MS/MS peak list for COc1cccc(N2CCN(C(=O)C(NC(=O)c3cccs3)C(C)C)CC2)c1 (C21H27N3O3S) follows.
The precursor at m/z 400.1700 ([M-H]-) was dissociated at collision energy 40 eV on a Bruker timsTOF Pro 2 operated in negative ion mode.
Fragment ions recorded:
Dominant (above 30% of base peak): 82.996 [C4H3S-], 208.044 [C10H10NO2S-]. Intermediate (5-30%): 94.995 [C5H3S-], 149.030 [C8H7NS-], 164.053 [C9H10NS-], 167.084 [C8H11N2O2-], 191.119 [C11H15N2O-], 273.112 [C14H15N3O3-].
Ion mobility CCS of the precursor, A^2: 197.1
